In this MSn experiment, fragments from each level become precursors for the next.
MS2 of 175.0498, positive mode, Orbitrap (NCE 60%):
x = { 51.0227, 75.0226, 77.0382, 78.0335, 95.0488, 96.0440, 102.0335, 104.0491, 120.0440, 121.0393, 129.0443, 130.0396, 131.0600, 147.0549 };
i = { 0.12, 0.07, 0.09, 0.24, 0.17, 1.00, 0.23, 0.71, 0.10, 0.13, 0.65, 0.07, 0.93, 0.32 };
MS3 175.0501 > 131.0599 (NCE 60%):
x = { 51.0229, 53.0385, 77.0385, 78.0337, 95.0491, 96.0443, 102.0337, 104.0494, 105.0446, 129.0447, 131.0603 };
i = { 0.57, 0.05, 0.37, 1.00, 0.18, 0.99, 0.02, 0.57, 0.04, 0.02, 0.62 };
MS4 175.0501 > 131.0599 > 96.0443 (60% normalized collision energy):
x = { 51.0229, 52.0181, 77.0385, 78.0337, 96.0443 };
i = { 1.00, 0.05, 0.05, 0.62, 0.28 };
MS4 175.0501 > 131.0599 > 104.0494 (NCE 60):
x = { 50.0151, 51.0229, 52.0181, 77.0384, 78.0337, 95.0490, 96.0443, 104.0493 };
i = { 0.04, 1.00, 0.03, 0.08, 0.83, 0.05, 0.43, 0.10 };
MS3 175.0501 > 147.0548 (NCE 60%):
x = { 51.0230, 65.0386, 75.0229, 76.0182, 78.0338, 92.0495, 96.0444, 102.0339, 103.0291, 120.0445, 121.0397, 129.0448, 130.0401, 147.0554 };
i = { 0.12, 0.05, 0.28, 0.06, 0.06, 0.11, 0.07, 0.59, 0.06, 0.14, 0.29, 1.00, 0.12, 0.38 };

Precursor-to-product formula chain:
C9H7N2O2+ -(CO2)-> C8H7N2+ -(CHN)-> C7H6N+
C9H7N2O2+ -(CO)-> C8H7N2O+
1. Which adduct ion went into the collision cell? [M+H]+
2. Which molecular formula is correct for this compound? C9H6N2O2
3. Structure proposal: O=C(O)c1ccc2cnccc2n1
4. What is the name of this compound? 1,6-Naphthyridine-2-carboxylic acid
